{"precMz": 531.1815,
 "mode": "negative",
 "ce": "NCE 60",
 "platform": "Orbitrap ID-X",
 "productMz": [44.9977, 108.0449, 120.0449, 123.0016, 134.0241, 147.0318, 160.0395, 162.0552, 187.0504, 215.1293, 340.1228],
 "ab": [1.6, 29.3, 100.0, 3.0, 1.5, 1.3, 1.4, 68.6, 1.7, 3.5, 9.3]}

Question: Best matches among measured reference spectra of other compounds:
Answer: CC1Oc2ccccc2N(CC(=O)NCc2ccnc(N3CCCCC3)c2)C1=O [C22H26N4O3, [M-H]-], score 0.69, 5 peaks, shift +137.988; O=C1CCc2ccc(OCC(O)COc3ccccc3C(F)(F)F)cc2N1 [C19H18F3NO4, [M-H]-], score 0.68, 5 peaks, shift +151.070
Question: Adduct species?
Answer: [M+HCOO]-
Question: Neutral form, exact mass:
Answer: 486.1838
Question: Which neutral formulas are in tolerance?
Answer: C26H26N6O2S (-1.0 ppm), C28H29F3O2S (-1.5 ppm), C21H30N2O11 (-3.4 ppm); 163 CHNOPSFCl formulas within 5 ppm
Question: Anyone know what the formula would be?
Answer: C26H26N6O2S
Question: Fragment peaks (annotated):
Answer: 340.1228 C17H18N5OS-; 120.0449 C7H6NO-; 108.0449 C6H6NO-
Question: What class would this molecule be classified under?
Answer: Piperazines
Question: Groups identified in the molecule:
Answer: amide, tertiary amine, aniline nitrogen, benzene ring, piperazine, thiophene, pyrimidine
Question: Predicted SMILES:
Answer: C=CC(=O)Nc1cccc(Oc2nc(Nc3ccc(N4CCN(C)CC4)cc3)nc3ccsc23)c1
Question: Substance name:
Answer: Olmutinib
